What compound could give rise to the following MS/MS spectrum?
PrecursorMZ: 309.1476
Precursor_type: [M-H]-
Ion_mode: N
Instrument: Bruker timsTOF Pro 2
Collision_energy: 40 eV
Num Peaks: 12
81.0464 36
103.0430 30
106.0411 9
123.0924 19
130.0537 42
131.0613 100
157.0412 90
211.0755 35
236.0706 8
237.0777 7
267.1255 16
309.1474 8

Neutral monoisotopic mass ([M-H]-): 309.1476 + 1.0073 = 310.1549 Da
Formula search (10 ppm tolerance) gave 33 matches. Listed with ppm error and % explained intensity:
C13H19FN6O2 -1.5 ppm, 96%
C16H18N6O +2.2 ppm, 100%
C14H23N4O2P -3.2 ppm, 96%
Selected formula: C16H18N6O (error +2.2 ppm, RDBE 11).
Here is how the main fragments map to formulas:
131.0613 C8H7N2-, loss of C8H10N4O
123.0924 C7H11N2-, loss of C9H6N4O
106.0411 C5H4N3-, loss of C11H13N3O
103.0430 C7H5N-, loss of C9H12N5O
81.0464 C4H5N2-, loss of C12H12N4O
Here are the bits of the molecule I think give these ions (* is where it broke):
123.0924 *c1cn(C(C)C)nc1C
81.0464 *c1cn(*)nc1C
The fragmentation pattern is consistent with Cc1nn(C(C)C)cc1C(=O)Nc1cccc(-c2cn[nH]n2)c1, formula C16H18N6O.
